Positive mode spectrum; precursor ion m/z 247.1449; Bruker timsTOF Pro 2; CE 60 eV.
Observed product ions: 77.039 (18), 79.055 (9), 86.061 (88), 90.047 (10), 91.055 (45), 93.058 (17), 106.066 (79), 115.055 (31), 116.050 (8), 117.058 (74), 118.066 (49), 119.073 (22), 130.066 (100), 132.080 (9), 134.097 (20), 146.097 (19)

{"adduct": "[M+H]+", "neutral_mass": "246.1368", "precursor_ion": "C14H19N2O2+", "fragments": "130.066 C9H8N+, 118.066 C8H8N+, 117.058 C8H7N+, 106.066 C7H8N+, 86.061 C4H8NO+", "diagnostic_ions": "91.055 = benzyl/tropylium; 77.039 = phenyl", "formula": "C14H18N2O2", "rdbe": "7", "groups": "amide; secondary amine; benzene ring; morpholine", "smiles": "CC1CN(C(=O)C2CNCCO2)c2ccccc21", "name": "3-methyl-1-(morpholine-2-carbonyl)-2,3-dihydro-1H-indole"}
